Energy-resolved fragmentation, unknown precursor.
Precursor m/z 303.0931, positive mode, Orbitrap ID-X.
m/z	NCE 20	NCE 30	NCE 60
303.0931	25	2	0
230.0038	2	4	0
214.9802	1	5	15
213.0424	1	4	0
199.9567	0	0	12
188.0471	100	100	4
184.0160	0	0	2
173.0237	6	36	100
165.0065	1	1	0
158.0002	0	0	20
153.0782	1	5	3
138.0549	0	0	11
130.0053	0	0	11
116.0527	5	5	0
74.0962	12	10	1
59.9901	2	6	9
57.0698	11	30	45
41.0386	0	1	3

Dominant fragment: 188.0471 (C8H11ClNO2+) at low energy, 173.0237 (C7H8ClNO2+) at high energy.
{"adduct": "[M+H]+", "fragments": "214.9802 C8H6ClNO2S+, 188.0471 C8H11ClNO2+, 173.0237 C7H8ClNO2+, 138.0549 C7H8NO2+, 74.0962 C4H12N+, 57.0698 C4H9+", "formula": "C13H19ClN2O2S", "smiles": "O(C)c1cc(NC(=S)NCC(C)C)c(OC)cc1Cl", "name": "1-(4-chloro-2,5-dimethoxyphenyl)-3-(2-methylpropyl)thiourea"}
